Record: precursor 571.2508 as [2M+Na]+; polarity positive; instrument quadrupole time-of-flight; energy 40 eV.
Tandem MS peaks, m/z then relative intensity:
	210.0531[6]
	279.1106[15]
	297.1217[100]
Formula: C15H18N2O3
Smiles: Cc1ccc2cccc(C(=O)NC(C)(CO)CO)c2n1
